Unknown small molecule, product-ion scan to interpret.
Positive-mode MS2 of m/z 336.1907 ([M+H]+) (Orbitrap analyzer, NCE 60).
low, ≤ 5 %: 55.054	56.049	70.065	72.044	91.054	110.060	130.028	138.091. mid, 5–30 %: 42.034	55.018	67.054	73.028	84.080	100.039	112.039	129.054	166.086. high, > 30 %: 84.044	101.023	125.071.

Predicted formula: C17H25N3O4. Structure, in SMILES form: CCOC(=O)CCC(=O)N1CCC(Oc2cc(C)nc(C)n2)CC1.
